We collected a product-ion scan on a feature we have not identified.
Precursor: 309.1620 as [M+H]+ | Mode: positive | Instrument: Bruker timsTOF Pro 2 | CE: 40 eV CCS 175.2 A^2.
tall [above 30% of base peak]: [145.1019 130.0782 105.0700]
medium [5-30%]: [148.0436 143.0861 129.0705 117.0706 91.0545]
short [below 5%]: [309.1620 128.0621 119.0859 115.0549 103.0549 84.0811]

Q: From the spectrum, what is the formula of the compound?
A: C16H24N2O2S
Q: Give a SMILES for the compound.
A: C1(C(NCCN2CCCS2(=O)=O)c2ccc(C)cc2)CC1
Q: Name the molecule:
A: 2-(2-{[cyclopropyl(4-methylphenyl)methyl]amino}ethyl)-1lambda6,2-thiazolidine-1,1-dione
